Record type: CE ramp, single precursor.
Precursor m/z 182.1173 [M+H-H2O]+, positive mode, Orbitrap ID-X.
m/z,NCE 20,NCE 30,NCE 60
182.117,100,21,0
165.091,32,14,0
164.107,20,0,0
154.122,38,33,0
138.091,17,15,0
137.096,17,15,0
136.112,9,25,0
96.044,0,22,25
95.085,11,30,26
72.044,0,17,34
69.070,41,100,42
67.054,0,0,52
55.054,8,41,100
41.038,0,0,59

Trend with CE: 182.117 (C10H16NO2+) dominant early, 55.054 (C4H7+) dominant late.
1. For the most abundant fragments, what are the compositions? 165.091 C10H13O2+, 164.107 C10H14NO+, 154.122 C9H16NO+, 138.091 C8H12NO+, 137.096 C9H13O+, 136.112 C9H14N+, 96.044 C5H6NO+, 95.085 C7H11+
2. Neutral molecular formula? C10H17NO3
3. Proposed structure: CC(C)CC1CC(C(=O)O)CC(=O)N1
